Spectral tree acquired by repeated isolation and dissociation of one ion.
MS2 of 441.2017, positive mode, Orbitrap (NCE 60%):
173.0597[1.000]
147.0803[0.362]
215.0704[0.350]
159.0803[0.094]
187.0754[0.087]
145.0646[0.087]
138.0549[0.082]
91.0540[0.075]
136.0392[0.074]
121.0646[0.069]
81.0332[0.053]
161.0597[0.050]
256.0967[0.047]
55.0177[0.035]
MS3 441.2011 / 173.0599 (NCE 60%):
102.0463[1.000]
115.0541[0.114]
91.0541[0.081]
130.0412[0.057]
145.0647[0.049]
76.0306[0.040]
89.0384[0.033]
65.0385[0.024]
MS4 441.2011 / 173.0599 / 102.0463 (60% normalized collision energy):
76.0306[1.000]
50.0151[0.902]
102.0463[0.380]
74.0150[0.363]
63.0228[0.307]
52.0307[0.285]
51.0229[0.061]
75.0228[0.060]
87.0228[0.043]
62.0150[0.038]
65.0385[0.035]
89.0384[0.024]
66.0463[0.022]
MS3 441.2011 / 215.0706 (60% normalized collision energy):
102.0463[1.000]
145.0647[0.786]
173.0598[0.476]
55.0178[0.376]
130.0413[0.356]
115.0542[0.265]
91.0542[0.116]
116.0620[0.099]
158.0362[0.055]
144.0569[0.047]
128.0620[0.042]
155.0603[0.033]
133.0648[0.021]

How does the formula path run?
C24H29N2O6+, minus C13H20N2O4 gives C11H9O2+, minus C3H3O2 gives C8H6+
C24H29N2O6+, minus C11H18N2O3 gives C13H11O3+
Q: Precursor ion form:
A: [M+H]+
Q: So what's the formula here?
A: C24H28N2O6
Q: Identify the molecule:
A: 1-(2H-1,3-BENZODIOXOL-5-YL)-2-(4-METHOXYPHENYL)-N-(3-METHOXYPROPYL)-6-OXOPIPERIDINE-3-CARBOXAMIDE
Q: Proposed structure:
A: COCCCNC(=O)C1CCC(=O)N(c2ccc3c(c2)OCO3)C1c1ccc(OC)cc1
